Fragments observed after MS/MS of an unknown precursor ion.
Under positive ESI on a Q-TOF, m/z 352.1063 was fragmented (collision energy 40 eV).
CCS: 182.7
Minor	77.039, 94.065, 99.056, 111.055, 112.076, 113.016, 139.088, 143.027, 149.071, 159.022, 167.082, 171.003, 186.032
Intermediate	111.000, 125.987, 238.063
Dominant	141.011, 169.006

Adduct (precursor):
[M+H]+
Proposed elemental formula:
C16H18ClN3O4
Connectivity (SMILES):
COc1cc(Cl)cc(C(=O)NC2COCC2Oc2cnn(C)c2)c1
Record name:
3-chloro-5-methoxy-N-[(3S,4S)-4-[(1-methyl-1H-pyrazol-4-yl)oxy]oxolan-3-yl]benzamide
